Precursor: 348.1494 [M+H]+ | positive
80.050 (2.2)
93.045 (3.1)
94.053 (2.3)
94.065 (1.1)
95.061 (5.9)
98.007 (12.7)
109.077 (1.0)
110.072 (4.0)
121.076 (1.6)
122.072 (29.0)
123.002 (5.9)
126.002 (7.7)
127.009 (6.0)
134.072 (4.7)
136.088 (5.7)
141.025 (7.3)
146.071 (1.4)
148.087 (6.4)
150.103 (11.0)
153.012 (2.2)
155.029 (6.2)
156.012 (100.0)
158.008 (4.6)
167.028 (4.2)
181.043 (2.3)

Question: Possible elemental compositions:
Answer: C16H21N5O2S (+1.5 ppm), C14H28Cl2FNO3 (-2.6 ppm), C15H25NO6S (+5.4 ppm), C12H23F2NO8 (+8.5 ppm); 63 CHNOPSFCl formulas within 10 ppm
Question: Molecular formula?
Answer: C16H21N5O2S
Question: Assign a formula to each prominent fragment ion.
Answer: 156.012 C6H6NO2S+, 150.103 C8H12N3+, 126.002 C5H4NOS+, 122.072 C6H8N3+, 98.007 C4H4NS+
Question: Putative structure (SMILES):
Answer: COCc1nc(C(=O)N2CCCN(c3ccc(C)nn3)CC2)cs1
Question: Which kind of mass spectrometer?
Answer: Bruker timsTOF Pro 2
Question: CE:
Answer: 60 eV
Question: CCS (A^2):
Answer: 173.7
